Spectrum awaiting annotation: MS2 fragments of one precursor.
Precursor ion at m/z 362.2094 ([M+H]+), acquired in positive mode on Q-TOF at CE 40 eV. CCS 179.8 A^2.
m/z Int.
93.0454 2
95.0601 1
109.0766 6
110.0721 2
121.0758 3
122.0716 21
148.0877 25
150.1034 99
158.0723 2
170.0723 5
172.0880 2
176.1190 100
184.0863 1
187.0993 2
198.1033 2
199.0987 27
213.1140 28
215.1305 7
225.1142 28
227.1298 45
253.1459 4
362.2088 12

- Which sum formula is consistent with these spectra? C20H23N7
- Connectivity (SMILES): Cc1ccc(N2CCCN(c3cc(C)nc(-c4ccccn4)n3)CC2)nn1
